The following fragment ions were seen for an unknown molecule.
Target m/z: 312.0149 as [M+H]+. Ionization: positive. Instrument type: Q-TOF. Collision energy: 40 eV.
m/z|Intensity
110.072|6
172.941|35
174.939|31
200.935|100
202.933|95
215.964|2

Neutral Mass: 311.0070
Precursor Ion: C12H12BrFN3O+
Fragments: 200.935 C7H3BrFO+, 172.941 C6H3BrF+
Formula: C12H11BrFN3O
Rdbe: 8
Groups: amide; benzene ring; pyrazole; aryl fluoride; aryl bromide
Smiles: CN(C(=O)c1ccc(F)c(Br)c1)c1cnn(C)c1
